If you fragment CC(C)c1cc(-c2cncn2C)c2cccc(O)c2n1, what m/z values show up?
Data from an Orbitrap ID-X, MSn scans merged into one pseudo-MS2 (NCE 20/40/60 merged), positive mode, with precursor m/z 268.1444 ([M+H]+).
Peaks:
268.144	100
252.113	90
238.097	65
226.098	17
253.121	12
225.102	10
210.079	8
211.087	7
225.090	6
155.060	5
166.065	5
197.071	4
224.082	4
193.076	4
192.068	3
156.044	3
